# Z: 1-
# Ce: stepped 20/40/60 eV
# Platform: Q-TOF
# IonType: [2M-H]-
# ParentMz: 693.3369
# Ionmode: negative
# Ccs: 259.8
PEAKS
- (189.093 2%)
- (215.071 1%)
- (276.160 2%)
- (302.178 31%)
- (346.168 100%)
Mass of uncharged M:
347.1733
Formula:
C19H25NO5
Structure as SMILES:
CC(C)(C)CN1C(=O)CCC(C(=O)O)C1c1cccc2c1OCCO2
